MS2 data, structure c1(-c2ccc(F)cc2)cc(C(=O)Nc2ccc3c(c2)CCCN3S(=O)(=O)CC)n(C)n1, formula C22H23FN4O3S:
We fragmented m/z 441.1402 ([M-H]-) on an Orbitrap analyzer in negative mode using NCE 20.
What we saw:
+++ (above 30% of base peak): 93.0009; 347.1313 | ++ (5-30%): 63.9618 | + (below 5%): 441.1409
